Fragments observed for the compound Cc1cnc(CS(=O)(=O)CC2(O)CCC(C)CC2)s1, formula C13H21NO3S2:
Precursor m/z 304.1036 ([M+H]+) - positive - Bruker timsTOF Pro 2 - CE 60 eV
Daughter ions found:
s (above 30% of base peak): [113.030 112.022]
m (5-30%): [85.011 73.011 72.003 67.054 81.070 70.995 79.054 115.026]
w (below 5%): [109.101 98.006 114.018 77.039 91.054]
Ion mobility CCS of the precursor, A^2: 167.9
